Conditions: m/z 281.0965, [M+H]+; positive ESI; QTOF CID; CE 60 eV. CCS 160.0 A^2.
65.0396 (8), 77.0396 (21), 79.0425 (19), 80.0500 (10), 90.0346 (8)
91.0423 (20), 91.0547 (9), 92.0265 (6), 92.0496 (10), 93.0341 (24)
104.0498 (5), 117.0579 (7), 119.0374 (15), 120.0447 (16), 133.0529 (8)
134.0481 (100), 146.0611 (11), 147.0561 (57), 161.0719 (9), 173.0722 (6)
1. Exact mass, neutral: 280.0882
2. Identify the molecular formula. C13H16N2O3S
3. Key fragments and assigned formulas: 147.0561 C8H7N2O+; 146.0611 C9H8NO+; 134.0481 C7H6N2O+; 120.0447 C7H6NO+; 119.0374 C7H5NO+; 92.0496 C6H6N+; 91.0423 C6H5N+; 77.0396 C6H5+
4. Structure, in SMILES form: CC1CN(c2nc3ccccc3o2)CCS(=O)(=O)C1
